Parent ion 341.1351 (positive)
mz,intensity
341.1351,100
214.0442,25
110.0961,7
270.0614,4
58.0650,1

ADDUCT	[M+H]+
CANDIDATE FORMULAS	C16H24N2O2S2 (-0.3 ppm), C15H26ClFO3S (+0.9 ppm), C15H20N2O7 (+2.3 ppm), C13H25FN2O3S2 (-3.6 ppm), C17H25O3PS (+4.8 ppm); 35 CHNOPSFCl formulas within 5 ppm
FORMULA	C16H24N2O2S2
SMILES	O=S(=O)(c1ccccc1)N1CCCSCC1CN1CCCC1
INSTRUMENT	Orbitrap ID-X
COLLISION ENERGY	NCE 20
